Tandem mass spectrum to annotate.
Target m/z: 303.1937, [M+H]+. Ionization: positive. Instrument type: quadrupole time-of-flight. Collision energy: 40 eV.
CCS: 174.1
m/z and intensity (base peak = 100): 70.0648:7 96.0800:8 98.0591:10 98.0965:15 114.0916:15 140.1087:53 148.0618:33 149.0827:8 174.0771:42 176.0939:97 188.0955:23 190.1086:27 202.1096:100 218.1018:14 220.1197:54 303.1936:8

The [M+H]+ assignment implies a neutral mass of 303.1937 - 1.0073 = 302.1864 Da.
Only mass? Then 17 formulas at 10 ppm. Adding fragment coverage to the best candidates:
C13H27N4O2P -2.4 ppm, 81%
C15H22N6O +3.0 ppm, 100%
C14H27ClN4O -3.0 ppm, 75%
C14H26N2O5 +7.5 ppm, 95%
Best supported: C15H22N6O, mass error +3.0 ppm, RDBE 8.
Identify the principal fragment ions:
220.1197 C10H14N5O+, loss of C5H9N
202.1096 C10H12N5+, loss of C5H11NO
176.0939 C8H10N5+, loss of C7H13NO
174.0771 C8H8N5+, loss of C7H15NO
140.1087 C8H14NO+, loss of C7H9N5
The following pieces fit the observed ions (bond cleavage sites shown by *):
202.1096 *CC(*)CNc1ncnc2c1ncn2CC
176.0939 *CNc1ncnc2c1ncn2CC
174.0771 *CNc1ncnc2c1ncn2CC
140.1087 *CC1CN(C2CC2)CCO1
Confirmed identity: N-[(4-cyclopropylmorpholin-2-yl)methyl]-9-ethyl-9H-purin-6-amine, C15H22N6O, CCn1cnc2c(NCC3CN(C4CC4)CCO3)ncnc21
